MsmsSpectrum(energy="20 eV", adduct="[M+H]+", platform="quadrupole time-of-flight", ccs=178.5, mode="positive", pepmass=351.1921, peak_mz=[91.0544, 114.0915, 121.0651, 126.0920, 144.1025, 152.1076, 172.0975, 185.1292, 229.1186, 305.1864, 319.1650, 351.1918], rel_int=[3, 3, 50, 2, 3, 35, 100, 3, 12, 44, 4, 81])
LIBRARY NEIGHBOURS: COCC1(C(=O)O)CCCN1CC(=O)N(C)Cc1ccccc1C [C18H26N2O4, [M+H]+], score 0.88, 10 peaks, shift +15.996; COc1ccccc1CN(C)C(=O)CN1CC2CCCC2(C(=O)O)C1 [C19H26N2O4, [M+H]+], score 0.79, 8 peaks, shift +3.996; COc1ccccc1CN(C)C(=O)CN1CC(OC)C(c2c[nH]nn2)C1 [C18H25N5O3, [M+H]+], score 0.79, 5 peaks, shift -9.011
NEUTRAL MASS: 350.1842
FORMULA: C18H26N2O5
NEUTRAL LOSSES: CH2O2 (formic acid (or H2O + CO)) to 305.1864
DIAGNOSTIC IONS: 91.0544 = benzyl/tropylium
SMILES: COCC1(C(=O)O)CCCN1CC(=O)N(C)Cc1ccccc1OC
